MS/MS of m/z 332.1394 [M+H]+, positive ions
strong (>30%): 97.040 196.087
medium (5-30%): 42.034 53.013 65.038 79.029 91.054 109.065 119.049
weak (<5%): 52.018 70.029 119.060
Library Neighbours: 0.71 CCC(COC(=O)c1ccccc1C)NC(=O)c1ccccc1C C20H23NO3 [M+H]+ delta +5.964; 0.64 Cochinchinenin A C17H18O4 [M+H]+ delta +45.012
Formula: C20H17N3O2
Precursor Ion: C20H18N3O2+
Rdbe: 14
Groups: amide; imide; benzene ring; pyrimidine
Smiles: Cc1cccc(C(=O)N(C(=O)c2cccc(C)c2)c2ncccn2)c1
Instrument: Orbitrap ID-X, MSn scans merged into one pseudo-MS2
Collision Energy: NCE 15/20/40/60 merged
